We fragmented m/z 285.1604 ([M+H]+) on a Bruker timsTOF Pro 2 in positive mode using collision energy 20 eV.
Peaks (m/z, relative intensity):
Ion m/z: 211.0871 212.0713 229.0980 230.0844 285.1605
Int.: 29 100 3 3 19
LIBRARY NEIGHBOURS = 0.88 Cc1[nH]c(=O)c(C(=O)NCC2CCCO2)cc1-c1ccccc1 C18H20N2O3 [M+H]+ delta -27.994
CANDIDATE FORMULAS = C11H26Cl2N4 (-1.2 ppm), C14H21FN2O3 (-1.7 ppm), C17H20N2O2 (+2.3 ppm), C7H21FN8OS (-4.2 ppm); 23 CHNOPSFCl formulas within 10 ppm
FORMULA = C17H20N2O2
FRAGMENTS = 212.0713 C13H10NO2+; 211.0871 C13H11N2O+
GROUPS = amide; benzene ring; pyridine
SMILES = c1ccccc1-c1cc(C(=O)NC(C)CC)c(=O)[nH]c1C
NAME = N-(butan-2-yl)-6-methyl-2-oxo-5-phenyl-1,2-dihydropyridine-3-carboxamide
